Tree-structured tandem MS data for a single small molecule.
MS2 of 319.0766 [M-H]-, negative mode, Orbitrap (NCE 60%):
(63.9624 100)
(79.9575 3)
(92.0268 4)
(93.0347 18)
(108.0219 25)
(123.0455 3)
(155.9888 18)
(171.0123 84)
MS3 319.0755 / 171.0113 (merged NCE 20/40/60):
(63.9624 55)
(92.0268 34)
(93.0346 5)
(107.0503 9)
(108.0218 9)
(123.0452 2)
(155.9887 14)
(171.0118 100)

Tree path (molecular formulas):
C15H15N2O4S-, minus C8H8N2O gives C7H7O3S-
{"formula": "C15H16N2O4S", "smiles": "COc1ccc(S(=O)(=O)NNC(=O)c2ccccc2C)cc1"}
